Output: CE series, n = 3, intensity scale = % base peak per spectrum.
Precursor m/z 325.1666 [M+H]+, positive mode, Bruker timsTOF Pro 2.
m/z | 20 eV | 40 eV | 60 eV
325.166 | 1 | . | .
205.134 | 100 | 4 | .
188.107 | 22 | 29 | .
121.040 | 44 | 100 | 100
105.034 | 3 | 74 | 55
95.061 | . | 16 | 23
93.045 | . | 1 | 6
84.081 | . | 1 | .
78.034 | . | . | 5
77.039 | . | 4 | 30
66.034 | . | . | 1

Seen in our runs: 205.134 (C12H17N2O+) tops the low-energy scan, 121.040 (C6H5N2O+) tops the high-energy scan.
- Top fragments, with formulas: 205.134 C12H17N2O+, 188.107 C12H14NO+, 121.040 C6H5N2O+, 105.034 C7H5O+, 95.061 C5H7N2+, 77.039 C6H5+
- MolecularFormula: C18H20N4O2
- Give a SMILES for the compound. O=C(Nc1ccncc1)NC1CCCN(C(=O)c2ccccc2)C1
